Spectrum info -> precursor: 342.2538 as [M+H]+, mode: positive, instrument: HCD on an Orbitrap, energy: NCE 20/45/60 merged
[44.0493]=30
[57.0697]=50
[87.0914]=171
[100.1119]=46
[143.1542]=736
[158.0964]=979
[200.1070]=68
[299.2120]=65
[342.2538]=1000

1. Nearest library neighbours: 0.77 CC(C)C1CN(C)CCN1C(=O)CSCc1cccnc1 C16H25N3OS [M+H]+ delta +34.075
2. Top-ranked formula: C21H31N3O
3. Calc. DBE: 8
4. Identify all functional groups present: amide; tertiary amine; benzene ring; indole; piperazine
5. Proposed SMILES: CCn1ccc2ccc(CCC(=O)N3CCN(CC(C)C)CC3)cc21
6. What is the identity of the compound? 3-(1-ETHYL-1H-INDOL-6-YL)-1-[4-(2-METHYLPROPYL)PIPERAZIN-1-YL]PROPAN-1-ONE
